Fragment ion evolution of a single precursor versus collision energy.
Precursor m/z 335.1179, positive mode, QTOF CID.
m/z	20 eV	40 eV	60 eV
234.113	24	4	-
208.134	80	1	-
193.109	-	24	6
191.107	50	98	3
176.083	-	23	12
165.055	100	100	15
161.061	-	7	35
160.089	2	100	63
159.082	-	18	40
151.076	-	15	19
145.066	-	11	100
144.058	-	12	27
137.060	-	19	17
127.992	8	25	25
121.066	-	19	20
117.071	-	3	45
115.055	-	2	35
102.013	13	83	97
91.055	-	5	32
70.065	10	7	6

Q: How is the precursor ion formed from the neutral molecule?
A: [M+H]+
Q: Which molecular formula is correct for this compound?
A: C15H18N4O3S
Q: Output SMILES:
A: COc1ccc(C2CCCN2C(=O)Nc2nncs2)cc1OC
